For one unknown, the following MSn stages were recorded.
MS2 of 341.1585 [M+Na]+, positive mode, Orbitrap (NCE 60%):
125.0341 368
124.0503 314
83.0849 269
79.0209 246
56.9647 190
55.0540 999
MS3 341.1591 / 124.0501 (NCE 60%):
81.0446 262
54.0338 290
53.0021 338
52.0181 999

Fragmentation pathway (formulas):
C16H22N4NaO3+, minus C11H16NNaO2 gives C5H6N3O+
Question: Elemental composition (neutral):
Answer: C16H22N4O3
Question: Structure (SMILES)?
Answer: COc1cc(C(=O)N2CCCC(C(=O)N3CCCC3)C2)ncn1
